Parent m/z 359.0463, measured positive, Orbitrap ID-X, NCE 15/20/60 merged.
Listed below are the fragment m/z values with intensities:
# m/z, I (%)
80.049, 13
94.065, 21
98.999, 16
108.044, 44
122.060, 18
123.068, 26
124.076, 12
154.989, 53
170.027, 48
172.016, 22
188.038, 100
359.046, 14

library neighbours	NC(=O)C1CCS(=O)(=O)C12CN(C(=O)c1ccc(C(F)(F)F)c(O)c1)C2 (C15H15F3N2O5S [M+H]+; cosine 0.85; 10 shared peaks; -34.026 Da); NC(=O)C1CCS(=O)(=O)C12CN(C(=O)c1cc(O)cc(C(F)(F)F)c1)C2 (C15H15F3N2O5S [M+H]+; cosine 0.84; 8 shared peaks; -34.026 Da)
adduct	[M+H]+
neutral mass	358.0390
candidate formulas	C14H15ClN2O5S (0.0 ppm), C17H11ClF4O2 (+1.8 ppm), C13H4F6N6 (-3.2 ppm); 83 CHNOPSFCl formulas within 5 ppm
formula	C14H15ClN2O5S
fragments	188.038 C7H10NO3S+; 170.027 C7H8NO2S+; 154.989 C7H4ClO2+
smiles	C(N)(=O)C1CCS(=O)(=O)C12CN(C(=O)c1ccc(Cl)c(O)c1)C2
